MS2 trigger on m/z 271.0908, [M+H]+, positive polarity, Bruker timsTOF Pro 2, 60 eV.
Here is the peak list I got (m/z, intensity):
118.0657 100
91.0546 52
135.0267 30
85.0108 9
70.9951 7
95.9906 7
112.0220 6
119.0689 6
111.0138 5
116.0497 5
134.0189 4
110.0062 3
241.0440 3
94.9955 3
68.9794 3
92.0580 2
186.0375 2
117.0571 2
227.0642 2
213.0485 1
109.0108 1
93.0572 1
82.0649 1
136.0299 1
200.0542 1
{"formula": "C15H14N2OS", "smiles": "Cc1cccc(-c2nc(-c3c(C)noc3C)cs2)c1", "name": "3,5-dimethyl-4-[2-(3-methylphenyl)-1,3-thiazol-4-yl]-1,2-oxazole"}
